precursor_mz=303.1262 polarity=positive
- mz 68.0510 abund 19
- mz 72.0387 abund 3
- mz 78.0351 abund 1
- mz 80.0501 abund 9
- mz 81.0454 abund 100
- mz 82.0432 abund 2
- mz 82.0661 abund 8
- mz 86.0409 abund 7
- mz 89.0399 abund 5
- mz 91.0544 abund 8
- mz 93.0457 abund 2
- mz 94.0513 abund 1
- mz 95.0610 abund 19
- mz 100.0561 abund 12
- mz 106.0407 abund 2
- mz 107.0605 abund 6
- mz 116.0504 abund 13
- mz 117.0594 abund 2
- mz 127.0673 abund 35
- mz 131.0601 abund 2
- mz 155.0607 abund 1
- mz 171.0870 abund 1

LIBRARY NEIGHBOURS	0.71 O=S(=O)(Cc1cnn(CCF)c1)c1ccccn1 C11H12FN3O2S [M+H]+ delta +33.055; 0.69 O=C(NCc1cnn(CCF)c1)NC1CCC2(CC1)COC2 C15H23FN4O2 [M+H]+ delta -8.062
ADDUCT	[M+H]+
FORMULA	C15H15FN4O2
RDBE	10
GROUPS	benzene ring; pyrazole
SMILES	Cc1ccccc1-c1noc(=O)n1Cc1cnn(CCF)c1
INSTRUMENT	Bruker timsTOF Pro 2
COLLISION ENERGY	60 eV
CCS	172.9
